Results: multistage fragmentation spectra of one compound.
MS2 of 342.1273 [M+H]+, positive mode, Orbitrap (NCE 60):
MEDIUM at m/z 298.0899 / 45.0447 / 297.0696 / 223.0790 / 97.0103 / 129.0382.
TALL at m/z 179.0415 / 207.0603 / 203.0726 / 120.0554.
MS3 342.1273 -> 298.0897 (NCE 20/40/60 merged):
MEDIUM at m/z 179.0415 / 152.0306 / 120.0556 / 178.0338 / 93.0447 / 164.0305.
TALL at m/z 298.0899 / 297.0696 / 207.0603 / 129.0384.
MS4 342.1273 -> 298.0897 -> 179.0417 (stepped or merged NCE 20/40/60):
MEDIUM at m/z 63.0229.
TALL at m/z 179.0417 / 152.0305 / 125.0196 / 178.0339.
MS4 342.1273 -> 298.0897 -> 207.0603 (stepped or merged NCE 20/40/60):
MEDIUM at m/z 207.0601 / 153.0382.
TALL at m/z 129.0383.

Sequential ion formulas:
C16H14F2N7+ -(CH4N2)-> C15H10F2N5+
1. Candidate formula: C16H13F2N7
2. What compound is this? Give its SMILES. CCc1nn(-c2cc(Nc3c(F)cccc3F)ncn2)c(N)c1C#N
3. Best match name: 5-amino-1-[6-(2,6-difluoroanilino)-4-pyrimidinyl]-3-ethyl-1H-pyrazole-4-carbonitrile
